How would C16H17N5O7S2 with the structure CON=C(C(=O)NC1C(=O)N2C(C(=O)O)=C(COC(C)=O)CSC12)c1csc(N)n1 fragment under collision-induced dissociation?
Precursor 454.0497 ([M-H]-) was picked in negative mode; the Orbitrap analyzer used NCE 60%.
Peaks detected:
s, >30% | 57.9752 59.0133 81.9752 96.9861 122.9893 123.9971 163.0079
m, 5-30% | 41.9981 65.0140 92.0250 98.0065 108.9863 116.0376 117.0204 135.9970 137.0049 148.0387 150.0128 151.0080 175.0259
